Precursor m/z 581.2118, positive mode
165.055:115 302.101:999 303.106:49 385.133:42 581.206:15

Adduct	[2M+Na]+
Formula	C14H17NO5
Smiles	COc1ccc(C(=O)N2CCCC2C(=O)O)c(OC)c1
Instrument	Bruker timsTOF Pro 2
Collision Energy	stepped 20/40/60 eV
Ccs	228.8
